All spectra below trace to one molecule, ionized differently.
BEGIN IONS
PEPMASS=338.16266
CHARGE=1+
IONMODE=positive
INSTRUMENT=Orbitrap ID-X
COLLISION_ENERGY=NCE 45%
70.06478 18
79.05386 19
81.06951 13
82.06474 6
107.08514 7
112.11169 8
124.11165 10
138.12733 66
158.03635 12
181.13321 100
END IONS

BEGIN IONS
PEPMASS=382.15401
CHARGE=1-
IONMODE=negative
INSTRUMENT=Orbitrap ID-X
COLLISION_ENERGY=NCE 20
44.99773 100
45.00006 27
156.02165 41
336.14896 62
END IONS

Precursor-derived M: 337.1554 from 338.16266 as [M+H]+, 337.1558 from 382.15401 as [M+HCOO]-.
{"formula": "C17H24ClN3O2", "fragments": "from the [M+H]+ precursor, 181.13321 C10H17N2O+, 138.12733 C9H16N+, 81.06951 C6H9+, 79.05386 C6H7+, 70.06478 C4H8N+", "smiles": "COc1ccc(Cl)cc1NC(=O)NC1CC2CCCC(C1)N2C"}
